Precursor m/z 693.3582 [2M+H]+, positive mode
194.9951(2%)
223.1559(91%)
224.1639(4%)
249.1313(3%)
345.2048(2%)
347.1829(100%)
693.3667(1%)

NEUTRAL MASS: 346.1753
FORMULA: C16H22N6O3
FRAGMENTS: 347.1829 C16H23N6O3+, 223.1559 C11H19N4O+
RDBE: 9
SMILES: COc1c(C(=O)NCC2CC(OC)CN2c2ccncn2)cnn1C
INSTRUMENT: Bruker timsTOF Pro 2
COLLISION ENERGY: 20/40/60 eV combined
CCS: 236.2
